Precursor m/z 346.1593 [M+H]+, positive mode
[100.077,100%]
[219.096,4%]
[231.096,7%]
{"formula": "C18H23N3O2S", "smiles": "O1CCN(CC(=O)Nc2nc(C)c(Cc3ccc(C)cc3)s2)CC1", "instrument": "Bruker timsTOF Pro 2", "collision_energy": "40 eV", "ccs": "191.0"}
